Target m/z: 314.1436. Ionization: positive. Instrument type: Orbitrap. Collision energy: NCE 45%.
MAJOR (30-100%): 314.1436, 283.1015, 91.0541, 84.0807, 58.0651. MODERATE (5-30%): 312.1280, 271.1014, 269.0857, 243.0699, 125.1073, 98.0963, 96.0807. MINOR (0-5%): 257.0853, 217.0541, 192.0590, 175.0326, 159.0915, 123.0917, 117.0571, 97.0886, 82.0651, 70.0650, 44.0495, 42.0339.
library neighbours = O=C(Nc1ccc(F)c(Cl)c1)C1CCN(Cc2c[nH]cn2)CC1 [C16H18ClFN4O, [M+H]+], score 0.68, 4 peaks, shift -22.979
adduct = [M+H]+
neutral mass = 313.1361
candidate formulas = C17H25Cl2N (-0.3 ppm), C16H19N5S (+0.7 ppm), C11H22F2N3O3P (-1.2 ppm), C13H20FN5OS (-3.0 ppm), C14H26Cl2FNO (-3.9 ppm); 15 CHNOPSFCl formulas within 5 ppm
formula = C16H19N5S
smiles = c1(C2CCCN(C)C2)nnc2sc(Cc3ccccc3)nn12
